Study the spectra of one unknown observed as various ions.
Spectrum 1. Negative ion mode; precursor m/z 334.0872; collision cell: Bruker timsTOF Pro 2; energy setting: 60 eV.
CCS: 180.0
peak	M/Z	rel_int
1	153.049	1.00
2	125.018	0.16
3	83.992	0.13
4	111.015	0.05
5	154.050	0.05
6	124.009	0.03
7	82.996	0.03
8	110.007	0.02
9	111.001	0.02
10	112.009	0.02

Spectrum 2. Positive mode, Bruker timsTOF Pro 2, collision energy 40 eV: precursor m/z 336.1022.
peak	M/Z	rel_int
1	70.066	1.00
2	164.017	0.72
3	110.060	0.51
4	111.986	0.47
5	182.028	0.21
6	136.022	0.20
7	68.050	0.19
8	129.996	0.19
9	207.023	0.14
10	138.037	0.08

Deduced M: 335.0945 from 334.0872 as [M-H]-, 335.0949 from 336.1022 as [M+H]+.
{"formula": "C15H17N3O4S", "fragments": "from the [M-H]- precursor, 153.049 C7H9N2S-; 125.018 C5H5N2S-; 111.015 C5H5NS-; 83.992 C3H2NS-", "smiles": "Cc1noc(C)c1CC(=O)N1CCCC1c1nc(C(=O)O)cs1", "name": "2-{1-[2-(3,5-dimethyl-1,2-oxazol-4-yl)acetyl]pyrrolidin-2-yl}-1,3-thiazole-4-carboxylic acid"}
